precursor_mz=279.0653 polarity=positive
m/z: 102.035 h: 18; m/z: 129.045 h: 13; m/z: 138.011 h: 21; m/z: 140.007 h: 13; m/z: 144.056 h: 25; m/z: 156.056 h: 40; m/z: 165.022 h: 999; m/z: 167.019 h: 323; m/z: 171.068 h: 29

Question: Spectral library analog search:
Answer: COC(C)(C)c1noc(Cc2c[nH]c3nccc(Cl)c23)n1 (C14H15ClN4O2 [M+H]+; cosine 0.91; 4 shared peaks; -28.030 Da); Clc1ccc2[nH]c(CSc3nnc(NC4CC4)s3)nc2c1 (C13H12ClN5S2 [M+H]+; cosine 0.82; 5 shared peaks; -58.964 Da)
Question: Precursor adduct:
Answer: [M+H]+
Question: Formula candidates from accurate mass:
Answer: C12H13F3O2S (-2.9 ppm), C12H11ClN4O2 (+3.5 ppm), C15H15FS2 (-6.8 ppm), C7H11ClF4N4O (+8.2 ppm), C6H11F4N4O2P (+8.8 ppm); 51 CHNOPSFCl formulas within 10 ppm
Question: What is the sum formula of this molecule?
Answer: C12H11ClN4O2
Question: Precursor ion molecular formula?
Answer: C12H12ClN4O2+
Question: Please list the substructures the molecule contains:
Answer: methoxy, pyridine, aryl chloride
Question: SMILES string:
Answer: COCc1noc(Cc2c[nH]c3nccc(Cl)c23)n1
Question: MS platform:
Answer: Bruker timsTOF Pro 2
Question: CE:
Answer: 40 eV
Question: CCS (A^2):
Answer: 164.7
